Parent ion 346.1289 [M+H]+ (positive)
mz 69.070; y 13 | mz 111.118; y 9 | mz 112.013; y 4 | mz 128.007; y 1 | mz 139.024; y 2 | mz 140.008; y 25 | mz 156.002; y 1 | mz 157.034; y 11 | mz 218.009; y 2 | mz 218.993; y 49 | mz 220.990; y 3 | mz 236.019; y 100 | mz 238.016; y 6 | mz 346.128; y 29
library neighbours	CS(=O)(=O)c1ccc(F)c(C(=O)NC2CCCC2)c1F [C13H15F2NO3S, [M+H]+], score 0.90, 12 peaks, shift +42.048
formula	C16H21F2NO3S
precursor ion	C16H22F2NO3S+
fragments	236.019 C8H8F2NO3S+, 218.993 C8H5F2O3S+, 140.008 C7H2F2O+
name	N-cyclooctyl-2,6-difluoro-3-methanesulfonylbenzamide
smiles	C(=O)(NC1CCCCCCC1)c1c(F)ccc(S(C)(=O)=O)c1F
instrument	Bruker timsTOF Pro 2
collision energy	stepped 20/40/60 eV
ccs	182.1
